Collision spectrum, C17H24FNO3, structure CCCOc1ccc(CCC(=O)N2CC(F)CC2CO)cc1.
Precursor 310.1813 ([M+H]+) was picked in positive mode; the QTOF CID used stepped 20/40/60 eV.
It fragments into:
120.0825 100 [C5H11FNO+]; 107.0495 98 [C7H7O+]; 102.0717 47 [C5H9FN+]; 310.1816 36 [C17H25FNO3+]; 149.0966 22 [C10H13O+]; 82.0652 13 [C5H8N+]; 77.0386 9 [C6H5+]; 100.0761 3 [C5H10NO+]; 79.0540 2 [C6H7+]; 80.0501 2; 121.0651 2 [C8H9O+]
Collision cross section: 172.3
